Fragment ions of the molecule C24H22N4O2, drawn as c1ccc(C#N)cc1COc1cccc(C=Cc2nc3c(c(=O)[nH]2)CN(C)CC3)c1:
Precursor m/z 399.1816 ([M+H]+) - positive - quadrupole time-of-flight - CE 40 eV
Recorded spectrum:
m/z | intensità
356.140 | 826
261.104 | 39
240.090 | 1000
239.082 | 81
212.095 | 223
211.087 | 100
184.064 | 113
96.045 | 68
CCS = 193.2
